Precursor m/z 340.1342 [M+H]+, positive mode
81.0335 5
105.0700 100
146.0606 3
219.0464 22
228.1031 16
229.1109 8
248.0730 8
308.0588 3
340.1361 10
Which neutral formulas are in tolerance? C17H23Cl2N3 (+0.1 ppm), C20H18FNO3 (-0.4 ppm), C9H20F3N3O7 (+4.7 ppm); 30 CHNOPSFCl formulas within 5 ppm
Empirical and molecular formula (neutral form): C20H18FNO3
Annotated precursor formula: C20H19FNO3+
Q: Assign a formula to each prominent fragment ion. 105.0700 C8H9+, 81.0335 C5H5O+
Suggested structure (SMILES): Cc1ccc(CNC(=O)c2ccc(COc3ccc(F)cc3)o2)cc1
Which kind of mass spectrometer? Orbitrap ID-X
Which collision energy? 20% (normalized)
